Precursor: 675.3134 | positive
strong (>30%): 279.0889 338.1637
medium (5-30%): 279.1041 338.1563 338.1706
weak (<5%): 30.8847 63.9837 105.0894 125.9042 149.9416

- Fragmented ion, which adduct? [2M+H]+
- Deduce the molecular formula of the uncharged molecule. C18H19N5O2
- Number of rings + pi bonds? 12
- Proposed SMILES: c1cnc2nc(C(=O)Nc3ccc(C)c(C(=O)NC(C)C)c3)cn2c1
- Instrument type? Bruker timsTOF Pro 2
- Energy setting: 20/40/60 eV combined
- CCS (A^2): 265.6
